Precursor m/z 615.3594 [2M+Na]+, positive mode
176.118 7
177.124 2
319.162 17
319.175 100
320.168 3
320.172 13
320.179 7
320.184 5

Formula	C14H24N4O3
Fragments	319.175 C14H24N4NaO3+
Smiles	CCC(C)n1nc(NC(=O)NC2(CO)CCOC2)cc1C
Instrument	Bruker timsTOF Pro 2
Collision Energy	40 eV
Ccs	263.1
